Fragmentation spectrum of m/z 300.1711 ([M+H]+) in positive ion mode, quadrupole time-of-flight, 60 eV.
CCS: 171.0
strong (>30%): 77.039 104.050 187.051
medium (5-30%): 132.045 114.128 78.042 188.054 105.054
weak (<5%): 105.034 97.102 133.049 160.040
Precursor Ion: C17H22N3O2+
Formula: C17H21N3O2
Groups: amide, phenol, benzene ring, pyrrolidine, pyrazole
Smiles: c1c(O)c(C(=O)N2C(C)CCC2CC)nn1-c1ccccc1
